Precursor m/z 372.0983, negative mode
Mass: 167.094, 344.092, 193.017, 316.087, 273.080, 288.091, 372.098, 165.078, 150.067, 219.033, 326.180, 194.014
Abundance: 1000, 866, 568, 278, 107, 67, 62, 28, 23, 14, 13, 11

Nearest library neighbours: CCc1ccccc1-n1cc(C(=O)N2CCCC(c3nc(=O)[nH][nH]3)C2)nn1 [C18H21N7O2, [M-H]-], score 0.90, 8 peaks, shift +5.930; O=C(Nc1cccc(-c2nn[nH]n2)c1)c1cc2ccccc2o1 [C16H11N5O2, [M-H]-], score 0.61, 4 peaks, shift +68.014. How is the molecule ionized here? [M-H]-. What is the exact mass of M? 373.1054. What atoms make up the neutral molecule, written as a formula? C16H16ClN7O2. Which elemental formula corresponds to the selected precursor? C16H15ClN7O2-. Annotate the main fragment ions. 167.094 C7H11N4O-. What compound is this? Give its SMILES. O=C(c1cn(-c2ccccc2Cl)nn1)N1CCCC(c2nc(=O)[nH][nH]2)C1. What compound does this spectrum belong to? 5-{1-[1-(2-chlorophenyl)-1H-1,2,3-triazole-4-carbonyl]piperidin-3-yl}-2,3-dihydro-1H-1,2,4-triazol-3-one. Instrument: Bruker timsTOF Pro 2. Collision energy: 20 eV. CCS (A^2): 203.9.
